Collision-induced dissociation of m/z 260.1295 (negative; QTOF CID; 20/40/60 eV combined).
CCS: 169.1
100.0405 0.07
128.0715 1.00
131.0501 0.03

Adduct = [M-H]-
Neutral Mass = 261.1365
Formula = C15H19NO3
Precursor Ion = C15H18NO3-
Fragments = 128.0715 C6H10NO2-, 100.0405 C4H6NO2-
Groups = carboxylic acid, amide, benzene ring
Smiles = Cc1ccc(CC(=O)N(CC(=O)O)C2CCC2)cc1
